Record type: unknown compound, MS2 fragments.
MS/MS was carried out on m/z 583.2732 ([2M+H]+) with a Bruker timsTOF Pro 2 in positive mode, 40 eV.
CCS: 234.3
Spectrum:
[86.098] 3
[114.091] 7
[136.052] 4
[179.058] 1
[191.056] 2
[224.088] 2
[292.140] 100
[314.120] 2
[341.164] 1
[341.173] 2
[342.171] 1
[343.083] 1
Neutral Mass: 291.1331
Precursor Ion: C26H35N10O6+
Formula: C13H17N5O3
Name: (2R,6R)-2-[3-(6-methoxypyrimidin-4-yl)-1,2,4-oxadiazol-5-yl]-4,6-dimethylmorpholine
Smiles: CC1CN(C)CC(c2nc(-c3cc(OC)ncn3)no2)O1
